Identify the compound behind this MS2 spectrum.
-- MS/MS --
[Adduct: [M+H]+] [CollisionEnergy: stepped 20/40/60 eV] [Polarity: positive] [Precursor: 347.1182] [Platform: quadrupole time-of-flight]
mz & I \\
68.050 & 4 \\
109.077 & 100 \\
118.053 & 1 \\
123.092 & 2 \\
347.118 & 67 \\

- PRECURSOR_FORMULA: C16H19N4O3S+
- What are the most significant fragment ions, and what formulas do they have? 109.077 C6H9N2+
- Neutral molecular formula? C16H18N4O3S
- Record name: 5-[2-(3,5-dimethyl-1H-pyrazol-4-yl)ethyl]-3-(4-methanesulfonylphenyl)-1,2,4-oxadiazole
- Connectivity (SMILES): Cc1n[nH]c(C)c1CCc1nc(-c2ccc(S(C)(=O)=O)cc2)no1
